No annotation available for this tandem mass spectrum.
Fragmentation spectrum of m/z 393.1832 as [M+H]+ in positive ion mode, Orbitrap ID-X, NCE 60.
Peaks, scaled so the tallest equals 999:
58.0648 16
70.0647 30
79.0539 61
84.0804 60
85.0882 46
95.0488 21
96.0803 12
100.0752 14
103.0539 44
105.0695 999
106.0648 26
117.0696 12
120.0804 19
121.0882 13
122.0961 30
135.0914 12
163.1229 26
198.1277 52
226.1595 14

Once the [M+H]+ adduct is accounted for, M = 393.1832 - 1.0073 = 392.1759 Da.
Formula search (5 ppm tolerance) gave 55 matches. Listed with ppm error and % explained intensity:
C21H21FN6O -0.4 ppm, 100%
C20H28N2O4S -2.7 ppm, 99%
C20H25FN2O5 +3.0 ppm, 100%
C18H22F2N6O2 -3.3 ppm, 100%
Fragments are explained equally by C20H28N2O4S and C21H21FN6O; identified formula C20H28N2O4S (-2.7 ppm, RDBE 8).
Annotated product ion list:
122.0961 C8H12N+, loss of C12H17NO4S
105.0695 C8H9+, loss of C12H20N2O4S
103.0539 C8H7+, loss of C12H22N2O4S
85.0882 C5H11N+, loss of C15H18NO4S
84.0804 C5H10N+, loss of C15H19NO4S; tetrahydropyridinium (piperidine type)
79.0539 C6H7+, loss of C14H22N2O4S
70.0647 C4H8N+, loss of C16H21NO4S; pyrrolinium (proline/pyrrolidine immonium)
Structural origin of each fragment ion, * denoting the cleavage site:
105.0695 *CCc1ccccc1
103.0539 *CCc1ccccc1
79.0539 *c1ccccc1
Match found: C20H28N2O4S / CC1OC2(CC3CCC(C2)N3S(=O)(=O)CCc2ccccc2)CN(C)C1=O
Can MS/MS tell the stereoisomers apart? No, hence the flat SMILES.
